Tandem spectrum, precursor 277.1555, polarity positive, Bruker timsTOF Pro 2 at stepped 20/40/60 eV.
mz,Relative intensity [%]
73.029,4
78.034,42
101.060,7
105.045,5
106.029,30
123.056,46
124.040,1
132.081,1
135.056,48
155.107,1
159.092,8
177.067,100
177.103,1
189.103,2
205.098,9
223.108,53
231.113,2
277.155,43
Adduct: [M+H]+
Monoisotopic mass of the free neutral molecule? 276.1474
Parent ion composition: C15H21N2O3+
What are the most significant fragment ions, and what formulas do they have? 223.108 C11H15N2O3+, 205.098 C11H13N2O2+, 177.067 C9H9N2O2+, 159.092 C10H11N2+, 135.056 C7H7N2O+, 123.056 C6H7N2O+, 106.029 C6H4NO+, 78.034 C5H4N+
Based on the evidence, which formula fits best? C15H20N2O3
Q: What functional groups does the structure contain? ester; amide; pyridine
Which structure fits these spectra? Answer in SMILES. C(CC(=O)OCC)N(CC1CC1)C(=O)c1ccccn1
